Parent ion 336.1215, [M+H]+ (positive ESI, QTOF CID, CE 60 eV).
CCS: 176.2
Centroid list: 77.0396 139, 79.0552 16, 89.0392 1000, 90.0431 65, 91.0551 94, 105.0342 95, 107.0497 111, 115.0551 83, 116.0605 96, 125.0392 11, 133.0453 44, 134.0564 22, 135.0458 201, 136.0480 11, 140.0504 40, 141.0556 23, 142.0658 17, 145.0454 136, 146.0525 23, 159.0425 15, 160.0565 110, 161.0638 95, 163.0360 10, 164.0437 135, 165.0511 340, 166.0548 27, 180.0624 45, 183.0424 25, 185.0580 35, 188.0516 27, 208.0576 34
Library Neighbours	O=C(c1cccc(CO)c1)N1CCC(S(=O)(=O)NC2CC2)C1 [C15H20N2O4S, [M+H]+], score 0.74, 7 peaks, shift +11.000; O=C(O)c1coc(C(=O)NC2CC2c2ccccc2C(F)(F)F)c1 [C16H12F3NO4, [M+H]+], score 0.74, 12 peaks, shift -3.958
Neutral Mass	335.1133
Candidate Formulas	C21H18FNS (-0.5 ppm), C18H16F3NO2 (+2.7 ppm), C11H21F4N3S2 (+8.7 ppm); 69 CHNOPSFCl formulas within 10 ppm
Formula	C18H16F3NO2
Precursor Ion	C18H17F3NO2+
Fragments	165.0511 C10H7F2+; 164.0437 C10H6F2+; 135.0458 C8H7O2+; 116.0605 C9H8+; 107.0497 C7H7O+
Smiles	O=C(c1cccc(CO)c1)N1CCc2c(cccc2C(F)(F)F)C1
